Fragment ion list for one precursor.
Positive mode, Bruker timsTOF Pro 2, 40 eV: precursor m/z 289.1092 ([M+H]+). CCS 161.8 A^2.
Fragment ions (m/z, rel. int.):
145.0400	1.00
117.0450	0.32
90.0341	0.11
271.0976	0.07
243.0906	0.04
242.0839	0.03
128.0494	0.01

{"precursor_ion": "C17H13N4O+", "formula": "C17H12N4O", "groups": "amide; benzene ring; pyridine; pyrazole", "smiles": "O=C(Nc1cccc2cccnc12)c1cccc2cn[nH]c12"}
